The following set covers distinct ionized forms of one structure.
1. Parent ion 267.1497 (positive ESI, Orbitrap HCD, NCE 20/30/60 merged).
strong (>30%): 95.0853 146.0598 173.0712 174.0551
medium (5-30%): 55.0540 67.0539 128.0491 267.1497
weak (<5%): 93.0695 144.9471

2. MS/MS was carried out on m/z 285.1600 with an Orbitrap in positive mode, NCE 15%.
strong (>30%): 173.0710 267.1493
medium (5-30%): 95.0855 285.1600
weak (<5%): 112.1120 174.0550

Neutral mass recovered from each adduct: 284.1530 from 267.1497 as [M+H-H2O]+, 284.1527 from 285.1600 as [M+H]+.
{"formula": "C17H20N2O2", "fragments": "from the [M+H-H2O]+ precursor, 173.0712 C10H9N2O+; 128.0491 C9H6N+; 95.0853 C7H11+; 67.0539 C5H7+; 55.0540 C4H7+", "smiles": "O=C(NCC1(O)CCCCC1)c1ccc2ccccc2n1"}
